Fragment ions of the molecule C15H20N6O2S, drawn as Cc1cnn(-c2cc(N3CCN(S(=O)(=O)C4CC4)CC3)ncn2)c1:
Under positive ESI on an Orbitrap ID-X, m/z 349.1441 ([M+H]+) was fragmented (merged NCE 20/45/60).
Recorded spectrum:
# Intense (above 30% of base peak)
176.0929, 349.1437
# Moderate (5-30%)
188.0929, 189.1006, 202.1086
# Faint (below 5%)
68.0493, 160.0741, 161.0820, 162.0897, 214.1088, 216.1244, 243.1352
